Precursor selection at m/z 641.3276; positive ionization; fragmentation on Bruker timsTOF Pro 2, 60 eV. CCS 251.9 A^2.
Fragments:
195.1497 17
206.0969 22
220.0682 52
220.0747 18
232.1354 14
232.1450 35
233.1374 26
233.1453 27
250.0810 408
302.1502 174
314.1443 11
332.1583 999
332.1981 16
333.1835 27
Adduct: [2M+Na]+
Neutral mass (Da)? 309.1689
Ion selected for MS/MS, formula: C30H46N6NaO8+
Key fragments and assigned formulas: 332.1583 C15H23N3NaO4+; 250.0810 C9H13N3NaO4+; 232.1450 C13H18N3O+
Annotation, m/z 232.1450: C13H18N3O+
Proposed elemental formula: C15H23N3O4
Double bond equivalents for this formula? 6
Key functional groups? amide; alcohol; pyrazole
Top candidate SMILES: Cc1c(NC(=O)C2(O)COC2)c(=O)n(C2CCCCC2)n1C
